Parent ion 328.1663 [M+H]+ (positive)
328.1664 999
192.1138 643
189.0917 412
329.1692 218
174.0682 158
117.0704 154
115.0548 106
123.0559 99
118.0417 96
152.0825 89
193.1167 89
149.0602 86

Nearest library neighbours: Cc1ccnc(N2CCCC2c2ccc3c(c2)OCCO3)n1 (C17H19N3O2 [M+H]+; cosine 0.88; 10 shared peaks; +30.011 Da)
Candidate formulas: C9H23FN7O3P (+1.9 ppm), C18H21N3O3 (+2.2 ppm), C12H22N7O2P (+5.4 ppm), C13H21F4N3O2 (+6.2 ppm), C11H26N3O6P (+9.5 ppm); 36 CHNOPSFCl formulas within 10 ppm
State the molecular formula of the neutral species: C18H21N3O3
SMILES: COc1cc(C)nc(N2CCCC2c2ccc3c(c2)OCCO3)n1
Instrument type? Bruker timsTOF Pro 2
Which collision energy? 20/40/60 eV combined
Collision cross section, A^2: 174.1
